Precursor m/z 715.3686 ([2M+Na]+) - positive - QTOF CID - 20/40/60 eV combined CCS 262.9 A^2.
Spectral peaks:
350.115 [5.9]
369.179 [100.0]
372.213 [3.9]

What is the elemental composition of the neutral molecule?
C19H26N2O4
Number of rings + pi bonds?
8
